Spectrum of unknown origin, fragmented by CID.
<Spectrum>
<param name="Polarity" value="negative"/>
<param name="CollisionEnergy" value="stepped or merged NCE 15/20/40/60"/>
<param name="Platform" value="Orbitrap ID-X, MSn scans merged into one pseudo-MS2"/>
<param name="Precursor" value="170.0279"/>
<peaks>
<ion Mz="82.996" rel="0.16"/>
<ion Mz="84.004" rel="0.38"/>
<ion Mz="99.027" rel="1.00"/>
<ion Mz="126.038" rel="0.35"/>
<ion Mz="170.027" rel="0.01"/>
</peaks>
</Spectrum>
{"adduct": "[M-H]-", "formula": "C7H9NO2S", "smiles": "CC(C)c1ncsc1C(=O)O", "name": "4-Isopropylthiazole-5-carboxylic acid"}
